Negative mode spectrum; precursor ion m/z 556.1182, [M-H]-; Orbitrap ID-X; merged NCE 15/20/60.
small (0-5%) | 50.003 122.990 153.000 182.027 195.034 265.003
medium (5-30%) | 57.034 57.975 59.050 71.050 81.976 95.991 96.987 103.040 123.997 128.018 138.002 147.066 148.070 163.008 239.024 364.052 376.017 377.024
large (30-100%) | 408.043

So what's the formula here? C21H27N5O9S2
Report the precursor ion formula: C21H26N5O9S2-
Which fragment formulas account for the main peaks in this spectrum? 147.066 C6H11O4-; 103.040 C4H7O3-; 59.050 C3H7O-; 57.975 CNS-; 57.034 C3H5O-
Determine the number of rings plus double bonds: 11
To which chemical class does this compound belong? Beta lactams
Putative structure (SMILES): COCC1=C(C(=O)OC(C)OC(=O)OC(C)C)N2C(=O)C(NC(=O)C(=NOC)c3csc(N)n3)C2SC1
What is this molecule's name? cefpodoxime proxetil
